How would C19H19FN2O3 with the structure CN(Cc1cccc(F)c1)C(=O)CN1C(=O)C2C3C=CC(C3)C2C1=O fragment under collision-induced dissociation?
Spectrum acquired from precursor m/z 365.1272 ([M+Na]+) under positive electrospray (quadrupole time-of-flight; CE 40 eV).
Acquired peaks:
tall (> 30 %): [299.0805]
medium (5–30 %): [127.0993 300.0960]
short (≤ 5 %): [112.0404 186.1029 300.0909 301.0738]
CCS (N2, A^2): 181.2
